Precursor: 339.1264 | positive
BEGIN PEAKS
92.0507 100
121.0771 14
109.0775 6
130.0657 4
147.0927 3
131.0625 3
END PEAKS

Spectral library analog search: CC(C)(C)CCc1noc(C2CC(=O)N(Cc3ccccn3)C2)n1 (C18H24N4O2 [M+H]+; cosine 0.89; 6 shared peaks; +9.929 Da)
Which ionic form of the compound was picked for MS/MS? [M+H]+
Anyone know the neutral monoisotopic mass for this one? 338.1179
Empirical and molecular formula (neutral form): C18H15FN4O2
Structure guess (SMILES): C1(=O)CC(c2nc(-c3ccc(F)cc3)no2)CN1Cc1ccccn1
MS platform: Bruker timsTOF Pro 2
Which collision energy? 60 eV
